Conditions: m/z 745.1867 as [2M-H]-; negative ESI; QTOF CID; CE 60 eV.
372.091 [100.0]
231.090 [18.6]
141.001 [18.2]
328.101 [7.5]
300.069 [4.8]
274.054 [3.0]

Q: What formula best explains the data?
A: C19H19NO5S
Q: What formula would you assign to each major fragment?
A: 372.091 C19H18NO5S-, 328.101 C18H18NO3S-, 300.069 C16H14NO3S-, 274.054 C14H12NO3S-, 141.001 C6H5O2S-
Q: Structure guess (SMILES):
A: O=C(NC1CC(C(=O)O)C1)c1cccc(CS(=O)(=O)c2ccccc2)c1
